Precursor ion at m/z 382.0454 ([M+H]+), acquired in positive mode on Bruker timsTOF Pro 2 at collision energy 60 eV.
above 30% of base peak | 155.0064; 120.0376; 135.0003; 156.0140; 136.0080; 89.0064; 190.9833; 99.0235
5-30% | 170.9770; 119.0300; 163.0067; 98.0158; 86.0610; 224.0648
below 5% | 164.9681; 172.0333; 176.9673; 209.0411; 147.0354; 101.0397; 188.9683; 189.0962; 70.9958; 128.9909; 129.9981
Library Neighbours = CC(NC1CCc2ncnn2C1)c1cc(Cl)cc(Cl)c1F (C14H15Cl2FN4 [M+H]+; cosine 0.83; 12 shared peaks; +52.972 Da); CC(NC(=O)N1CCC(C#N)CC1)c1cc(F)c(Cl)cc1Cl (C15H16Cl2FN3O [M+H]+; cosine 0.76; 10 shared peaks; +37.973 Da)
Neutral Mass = 381.0368
Formula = C15H18Cl2FNO3S
Precursor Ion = C15H19Cl2FNO3S+
Groups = amide; sulfone; benzene ring; aryl fluoride; aryl chloride
Smiles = CC(NC(=O)C(C)(C)S(=O)(=O)C1CC1)c1c(Cl)ccc(F)c1Cl
